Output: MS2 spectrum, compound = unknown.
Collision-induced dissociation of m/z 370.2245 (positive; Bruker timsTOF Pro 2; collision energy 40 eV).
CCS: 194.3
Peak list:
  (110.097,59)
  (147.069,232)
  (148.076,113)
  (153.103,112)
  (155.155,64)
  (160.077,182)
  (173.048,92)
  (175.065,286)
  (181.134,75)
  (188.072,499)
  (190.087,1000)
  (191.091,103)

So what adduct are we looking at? [M+H]+. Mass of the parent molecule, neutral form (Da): 369.2165. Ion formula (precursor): C20H28N5O2+. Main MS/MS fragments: 181.134 C10H17N2O+, 155.155 C9H19N2+, 153.103 C8H13N2O+, 148.076 C9H10NO+, 147.069 C7H7N4+. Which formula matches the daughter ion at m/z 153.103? C8H13N2O+. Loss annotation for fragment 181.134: C10H11N3O. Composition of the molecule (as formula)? C20H27N5O2. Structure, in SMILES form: CCN1CCC2CCC(C1)N2C(=O)c1nnn(-c2ccc(OC)cc2)c1C.
